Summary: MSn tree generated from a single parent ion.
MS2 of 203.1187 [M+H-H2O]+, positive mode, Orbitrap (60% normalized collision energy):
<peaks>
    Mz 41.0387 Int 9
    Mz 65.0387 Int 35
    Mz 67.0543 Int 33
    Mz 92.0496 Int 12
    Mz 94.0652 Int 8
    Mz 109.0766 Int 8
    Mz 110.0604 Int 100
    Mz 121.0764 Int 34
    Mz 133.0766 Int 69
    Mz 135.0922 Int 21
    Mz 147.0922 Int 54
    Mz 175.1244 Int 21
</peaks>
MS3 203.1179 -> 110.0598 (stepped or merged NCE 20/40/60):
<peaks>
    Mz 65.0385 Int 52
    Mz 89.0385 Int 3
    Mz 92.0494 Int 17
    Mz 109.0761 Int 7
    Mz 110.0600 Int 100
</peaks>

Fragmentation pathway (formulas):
C12H15N2O+ -(C6H7N)-> C6H8NO+
Candidate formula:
C12H16N2O2
Enter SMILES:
Cc1ccc(N2CCCC(C(=O)O)C2)nc1
Compound:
1-(5-METHYLPYRIDIN-2-YL)PIPERIDINE-3-CARBOXYLIC ACID
